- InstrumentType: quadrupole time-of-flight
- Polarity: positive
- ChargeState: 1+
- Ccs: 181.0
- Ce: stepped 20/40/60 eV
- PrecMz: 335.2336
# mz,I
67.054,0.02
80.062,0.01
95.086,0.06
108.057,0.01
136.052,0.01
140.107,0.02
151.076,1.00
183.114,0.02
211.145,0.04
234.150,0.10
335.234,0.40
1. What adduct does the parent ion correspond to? [M+H]+
2. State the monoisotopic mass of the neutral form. 334.2256
3. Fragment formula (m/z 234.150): C14H20NO2+
4. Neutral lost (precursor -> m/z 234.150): C5H11NO
5. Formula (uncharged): C19H30N2O3
6. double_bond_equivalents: 6
7. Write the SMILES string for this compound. c1(CC)cc(C(=O)N2CCC(N3CCOC(C)C3)CC2)oc1CC
